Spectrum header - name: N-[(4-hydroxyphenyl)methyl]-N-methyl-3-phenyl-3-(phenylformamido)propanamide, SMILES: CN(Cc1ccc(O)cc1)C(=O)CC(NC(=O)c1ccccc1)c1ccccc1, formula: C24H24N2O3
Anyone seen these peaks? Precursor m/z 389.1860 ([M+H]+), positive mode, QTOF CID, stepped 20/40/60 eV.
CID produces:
mz,intensity,formula
389.186,8,C24H25N2O3+
283.145,51,C17H19N2O2+
268.133,3,C17H18NO2+
252.103,100,C16H14NO2+
210.092,60,C14H12NO+
162.092,21,C10H12NO+
138.092,8,C8H12NO+
136.077,9,C8H10NO+
131.050,48,C9H7O+
122.061,3,C7H8NO+
120.082,7,C8H10N+
107.050,92,C7H7O+
105.071,25,C8H9+
105.034,68,C7H5O+
103.055,17,C8H7+
77.039,15,C6H5+
CCS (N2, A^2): 198.3
